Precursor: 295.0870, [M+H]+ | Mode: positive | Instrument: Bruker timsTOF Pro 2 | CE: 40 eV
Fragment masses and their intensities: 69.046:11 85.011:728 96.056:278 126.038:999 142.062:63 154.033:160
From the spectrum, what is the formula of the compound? C12H14N4O3S
Structure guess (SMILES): Cc1nc(CC(=O)Nc2ccn(CC(=O)O)n2)c(C)s1
